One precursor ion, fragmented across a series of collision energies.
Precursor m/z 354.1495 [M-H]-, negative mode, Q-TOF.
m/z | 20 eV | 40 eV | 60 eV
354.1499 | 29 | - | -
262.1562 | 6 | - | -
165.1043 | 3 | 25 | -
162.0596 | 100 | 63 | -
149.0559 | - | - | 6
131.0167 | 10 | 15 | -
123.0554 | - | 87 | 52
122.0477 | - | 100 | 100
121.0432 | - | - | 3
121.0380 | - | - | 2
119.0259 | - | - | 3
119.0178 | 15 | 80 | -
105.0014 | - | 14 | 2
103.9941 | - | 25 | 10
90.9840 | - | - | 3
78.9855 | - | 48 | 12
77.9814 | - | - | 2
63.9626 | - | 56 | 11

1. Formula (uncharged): C16H25N3O4S
2. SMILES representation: Cc1cnc(OC(C)C)c(NC(=O)CC2CS(=O)(=O)CCN2C)c1
